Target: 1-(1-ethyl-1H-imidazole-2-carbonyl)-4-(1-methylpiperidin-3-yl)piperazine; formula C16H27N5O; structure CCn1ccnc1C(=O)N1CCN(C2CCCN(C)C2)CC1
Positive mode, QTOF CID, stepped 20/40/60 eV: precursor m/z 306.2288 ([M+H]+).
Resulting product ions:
70.0652	108	C4H8N+
96.0812	26	C6H10N+
98.0966	999	C6H12N+
306.2293	284	C16H28N5O+
